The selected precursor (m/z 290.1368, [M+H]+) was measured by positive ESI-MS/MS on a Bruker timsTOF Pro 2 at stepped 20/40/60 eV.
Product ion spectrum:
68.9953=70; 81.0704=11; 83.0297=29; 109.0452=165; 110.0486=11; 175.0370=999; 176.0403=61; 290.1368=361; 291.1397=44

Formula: C14H18F3NO2
Smiles: C1CC(CO)CC1NCc1ccc(OC(F)(F)F)cc1
